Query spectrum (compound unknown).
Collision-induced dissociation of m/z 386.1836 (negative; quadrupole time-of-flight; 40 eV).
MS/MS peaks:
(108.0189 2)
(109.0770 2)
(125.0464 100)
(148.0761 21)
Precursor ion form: [M+HCOO]-
Exact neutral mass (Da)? 341.1852
Formula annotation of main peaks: 148.0761 C9H10NO-; 125.0464 C4H5N4O-
Top-ranked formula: C18H23N5O2
What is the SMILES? Cc1cccc(C)c1C(=O)N1CCC(n2cnc(C(N)=O)c2N)CC1
